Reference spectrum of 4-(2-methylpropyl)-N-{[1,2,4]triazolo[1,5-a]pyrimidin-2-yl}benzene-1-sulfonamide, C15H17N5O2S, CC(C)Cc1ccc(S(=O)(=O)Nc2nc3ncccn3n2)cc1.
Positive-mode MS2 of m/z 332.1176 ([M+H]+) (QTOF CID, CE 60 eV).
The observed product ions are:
135.054 100
91.055 33 C7H7+
95.048 17
131.061 13
80.037 12
105.070 8
107.048 8
169.064 7
77.039 6 C6H5+
182.071 6
210.078 5
134.046 4 C5H4N5+
